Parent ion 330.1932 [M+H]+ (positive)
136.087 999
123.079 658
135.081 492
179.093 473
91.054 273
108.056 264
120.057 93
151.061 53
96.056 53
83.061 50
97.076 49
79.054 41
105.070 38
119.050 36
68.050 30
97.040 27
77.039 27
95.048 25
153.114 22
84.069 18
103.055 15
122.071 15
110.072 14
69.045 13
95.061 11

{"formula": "C17H23N5O2", "fragments": "179.093 C8H11N4O+; 151.061 C6H7N4O+; 136.087 C7H10N3+; 135.081 C9H11O+; 123.079 C8H11O+; 120.057 C6H6N3+; 108.056 C5H6N3+; 91.054 C7H7+", "groups": "methoxy; urea; benzene ring", "smiles": "COc1ccc(CNC(=O)NCCc2nnc3n2CCC3)cc1C", "instrument": "Bruker timsTOF Pro 2", "collision_energy": "60 eV", "ccs": "183.8"}
